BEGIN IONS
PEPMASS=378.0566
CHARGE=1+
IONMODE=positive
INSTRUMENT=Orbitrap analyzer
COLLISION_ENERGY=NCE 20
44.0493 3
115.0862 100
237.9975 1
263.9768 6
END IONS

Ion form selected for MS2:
[M+H]+
What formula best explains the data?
C15H16BrN5O2
Label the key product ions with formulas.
263.9768 C10H7BrN3O+; 115.0862 C5H11N2O+; 44.0493 C2H6N+
Translate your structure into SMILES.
CN1CCC(NC(=O)Nc2cnn(-c3ccccc3Br)c2)C1=O
